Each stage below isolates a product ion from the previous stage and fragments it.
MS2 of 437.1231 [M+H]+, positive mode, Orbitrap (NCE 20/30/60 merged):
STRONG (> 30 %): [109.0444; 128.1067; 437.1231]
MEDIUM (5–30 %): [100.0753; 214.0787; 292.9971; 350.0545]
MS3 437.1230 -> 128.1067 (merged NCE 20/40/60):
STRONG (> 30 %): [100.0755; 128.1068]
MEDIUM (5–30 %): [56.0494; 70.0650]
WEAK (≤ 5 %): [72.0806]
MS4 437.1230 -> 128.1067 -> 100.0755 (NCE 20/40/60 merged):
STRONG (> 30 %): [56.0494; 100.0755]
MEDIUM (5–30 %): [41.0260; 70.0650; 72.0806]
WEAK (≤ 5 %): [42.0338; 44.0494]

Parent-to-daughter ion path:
C21H27BrFN2O2+ -(C14H13BrFNO)-> C7H14NO+ -(C2H4)-> C5H10NO+
Formula	C21H26BrFN2O2
Smiles	Fc1ccccc1COc1ccc(Br)cc1CNCCCN1CCOCC1
Name	N-{5-bromo-2-[(2-fluorobenzyl)oxy]benzyl}-N-[3-(4-morpholinyl)propyl]amine
